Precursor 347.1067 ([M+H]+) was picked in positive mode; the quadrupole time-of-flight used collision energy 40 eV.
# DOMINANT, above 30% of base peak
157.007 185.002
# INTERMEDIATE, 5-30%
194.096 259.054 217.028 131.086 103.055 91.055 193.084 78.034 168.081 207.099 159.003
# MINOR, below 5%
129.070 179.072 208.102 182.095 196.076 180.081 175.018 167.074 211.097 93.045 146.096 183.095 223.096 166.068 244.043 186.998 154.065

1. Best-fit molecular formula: C17H18N2O4S
2. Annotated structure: COC(=O)c1ccc(S(=O)(=O)NCC2(c3ccccc3)CC2)cn1
